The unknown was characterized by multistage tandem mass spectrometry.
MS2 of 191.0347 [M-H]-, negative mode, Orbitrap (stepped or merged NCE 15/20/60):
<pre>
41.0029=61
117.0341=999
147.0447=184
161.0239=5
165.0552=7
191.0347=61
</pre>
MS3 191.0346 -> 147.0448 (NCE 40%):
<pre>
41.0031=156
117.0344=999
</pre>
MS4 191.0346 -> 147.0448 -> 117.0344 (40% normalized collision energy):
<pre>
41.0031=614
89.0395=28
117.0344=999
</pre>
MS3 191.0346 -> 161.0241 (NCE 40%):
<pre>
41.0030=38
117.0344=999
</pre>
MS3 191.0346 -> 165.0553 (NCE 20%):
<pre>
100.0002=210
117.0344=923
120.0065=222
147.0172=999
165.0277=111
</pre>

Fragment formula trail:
C10H7O4- -(CO2)-> C9H7O2- -(CH2O)-> C8H5O-
C10H7O4- -(CH2O)-> C9H5O3-
formula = C10H8O4
smiles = O=C(O)c1oc2ccccc2c1CO
